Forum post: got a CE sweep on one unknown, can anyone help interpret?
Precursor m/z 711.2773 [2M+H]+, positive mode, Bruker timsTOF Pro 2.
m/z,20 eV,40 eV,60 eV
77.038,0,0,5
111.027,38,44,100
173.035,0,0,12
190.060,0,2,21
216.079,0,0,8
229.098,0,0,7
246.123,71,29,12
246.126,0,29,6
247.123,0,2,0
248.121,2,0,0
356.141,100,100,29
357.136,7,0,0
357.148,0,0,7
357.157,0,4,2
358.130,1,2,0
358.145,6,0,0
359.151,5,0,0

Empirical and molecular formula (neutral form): C19H21N3O2S. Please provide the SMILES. CC(C)Cn1nc(C(=O)NC(C)c2cccs2)c2ccccc2c1=O. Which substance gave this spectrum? 3-(2-methylpropyl)-4-oxo-N-[1-(thiophen-2-yl)ethyl]-3,4-dihydrophthalazine-1-carboxamide.
